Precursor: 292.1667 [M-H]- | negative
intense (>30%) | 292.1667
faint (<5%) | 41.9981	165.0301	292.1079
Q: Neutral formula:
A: C15H23N3O3
Q: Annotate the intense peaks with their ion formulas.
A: 165.0301 C7H5N2O3-, 41.9981 CNO-
Q: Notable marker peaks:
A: 41.9981 = cyanate
Q: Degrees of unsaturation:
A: 6
Q: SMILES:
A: Cc1[nH]c(=O)[nH]c(=O)c1CC(=O)N1CC(C)CCCC1C
Q: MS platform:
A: Orbitrap ID-X
Q: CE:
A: NCE 20%
